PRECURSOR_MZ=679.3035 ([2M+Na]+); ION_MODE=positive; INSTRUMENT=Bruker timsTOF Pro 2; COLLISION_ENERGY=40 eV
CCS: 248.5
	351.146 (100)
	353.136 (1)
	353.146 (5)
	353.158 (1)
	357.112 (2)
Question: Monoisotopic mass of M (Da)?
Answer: 328.1569
Question: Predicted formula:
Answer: C14H24N4O3S
